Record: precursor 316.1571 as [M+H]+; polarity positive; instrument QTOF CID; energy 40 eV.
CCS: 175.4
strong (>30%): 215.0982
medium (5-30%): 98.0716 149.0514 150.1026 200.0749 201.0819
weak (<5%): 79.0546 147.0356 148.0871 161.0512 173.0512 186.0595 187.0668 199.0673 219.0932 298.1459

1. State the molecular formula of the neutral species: C16H18FN5O
2. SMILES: Cn1cnnc1CC1(O)CCCN(c2ccc(C#N)cc2F)C1
